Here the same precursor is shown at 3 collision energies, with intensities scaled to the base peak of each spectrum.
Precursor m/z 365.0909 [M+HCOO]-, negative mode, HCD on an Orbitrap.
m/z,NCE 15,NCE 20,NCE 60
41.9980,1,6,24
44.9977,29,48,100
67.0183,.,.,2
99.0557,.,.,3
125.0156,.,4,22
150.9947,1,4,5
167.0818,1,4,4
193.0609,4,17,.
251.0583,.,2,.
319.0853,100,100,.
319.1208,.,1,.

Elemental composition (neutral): C16H17ClN2O3. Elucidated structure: c1(Cl)ccc(CC(=O)NCCCNC(=O)c2ccco2)cc1.
